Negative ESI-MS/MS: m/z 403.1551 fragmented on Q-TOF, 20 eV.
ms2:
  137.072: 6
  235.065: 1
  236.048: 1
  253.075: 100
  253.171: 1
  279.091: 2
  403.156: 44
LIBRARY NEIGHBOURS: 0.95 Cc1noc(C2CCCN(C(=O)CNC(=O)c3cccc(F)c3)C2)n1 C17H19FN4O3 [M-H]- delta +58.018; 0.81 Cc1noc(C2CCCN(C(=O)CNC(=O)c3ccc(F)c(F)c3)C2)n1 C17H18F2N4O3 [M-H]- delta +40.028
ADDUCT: [M-H]-
FORMULA: C20H25ClN4O3
SMILES: Cc1noc(C2CCCN(C(=O)C(NC(=O)c3ccc(Cl)cc3)C(C)C)C2)n1
